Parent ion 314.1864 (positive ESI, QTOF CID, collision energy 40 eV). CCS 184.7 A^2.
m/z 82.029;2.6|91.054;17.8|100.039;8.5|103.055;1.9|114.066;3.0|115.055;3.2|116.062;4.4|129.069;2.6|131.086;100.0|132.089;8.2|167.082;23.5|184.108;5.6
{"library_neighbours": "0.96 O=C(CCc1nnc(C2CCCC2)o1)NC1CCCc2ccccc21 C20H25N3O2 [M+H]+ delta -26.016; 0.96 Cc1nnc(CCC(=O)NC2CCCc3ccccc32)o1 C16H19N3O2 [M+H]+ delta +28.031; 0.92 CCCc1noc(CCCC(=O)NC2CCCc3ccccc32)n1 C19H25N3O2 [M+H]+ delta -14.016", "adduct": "[M+H]+", "neutral_mass": "313.1790", "formula": "C18H23N3O2", "diagnostic_ions": "91.054 = benzyl/tropylium", "groups": "amide, benzene ring", "smiles": "CC(C)c1nnc(CCC(=O)NC2CCCc3ccccc32)o1"}
